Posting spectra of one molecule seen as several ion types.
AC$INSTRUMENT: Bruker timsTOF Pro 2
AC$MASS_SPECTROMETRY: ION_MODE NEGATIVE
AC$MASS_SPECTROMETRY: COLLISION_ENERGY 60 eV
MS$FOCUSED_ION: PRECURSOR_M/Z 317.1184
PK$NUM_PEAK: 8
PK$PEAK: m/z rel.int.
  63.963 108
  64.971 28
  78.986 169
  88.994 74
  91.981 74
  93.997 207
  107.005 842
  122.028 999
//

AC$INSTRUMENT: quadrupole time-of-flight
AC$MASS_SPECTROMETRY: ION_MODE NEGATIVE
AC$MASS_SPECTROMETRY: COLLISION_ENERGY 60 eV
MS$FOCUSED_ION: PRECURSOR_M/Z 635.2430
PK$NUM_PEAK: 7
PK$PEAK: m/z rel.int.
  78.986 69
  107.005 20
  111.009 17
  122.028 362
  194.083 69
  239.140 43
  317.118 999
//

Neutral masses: 318.1257 from 317.1184 as [M-H]-, 318.1251 from 635.2430 as [2M-H]-.
{"formula": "C13H22N2O5S", "fragments": "from the [2M-H]- precursor, 317.118 C13H21N2O5S-, 239.140 C12H19N2O3-, 194.083 C10H12NO3-, 122.028 C3H8NO2S-, 78.986 CH3O2S-", "smiles": "C1C(C(=O)O)C1C(=O)N1CCC(N(CC)S(C)(=O)=O)CC1"}
